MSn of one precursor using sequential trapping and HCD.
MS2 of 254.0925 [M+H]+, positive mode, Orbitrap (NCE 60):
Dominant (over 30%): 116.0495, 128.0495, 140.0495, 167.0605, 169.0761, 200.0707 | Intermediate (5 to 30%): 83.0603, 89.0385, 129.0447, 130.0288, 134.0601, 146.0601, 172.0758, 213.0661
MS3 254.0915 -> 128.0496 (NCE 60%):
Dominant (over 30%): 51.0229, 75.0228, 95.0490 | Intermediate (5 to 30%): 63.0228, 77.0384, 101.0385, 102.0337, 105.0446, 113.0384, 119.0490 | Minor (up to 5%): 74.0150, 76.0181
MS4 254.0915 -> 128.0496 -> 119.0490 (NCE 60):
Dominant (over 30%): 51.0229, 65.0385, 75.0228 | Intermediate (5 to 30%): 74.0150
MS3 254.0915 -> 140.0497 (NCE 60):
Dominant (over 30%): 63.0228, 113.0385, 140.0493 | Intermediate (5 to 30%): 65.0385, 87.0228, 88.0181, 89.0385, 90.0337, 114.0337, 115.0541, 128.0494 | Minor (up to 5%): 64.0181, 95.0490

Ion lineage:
C14H12N3O2+ -(C5H6N2O2)-> C9H6N+
C14H12N3O2+ -(C4H6N2O2)-> C10H6N+
{"formula": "C14H11N3O2", "smiles": "Cc1nccn1-c1cc(C(=O)O)c2ccccc2n1"}
